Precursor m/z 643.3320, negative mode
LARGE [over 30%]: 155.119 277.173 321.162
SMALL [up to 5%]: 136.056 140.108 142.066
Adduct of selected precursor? [2M-H]-
Formula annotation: C17H23FN2O3
Count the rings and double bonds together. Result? 7
Structure, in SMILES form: CCC(CC)(C(=O)O)C(=O)N1CC(N)C(c2ccccc2F)C1
Which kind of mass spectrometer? Bruker timsTOF Pro 2
Which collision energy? stepped 20/40/60 eV
CCS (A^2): 245.8
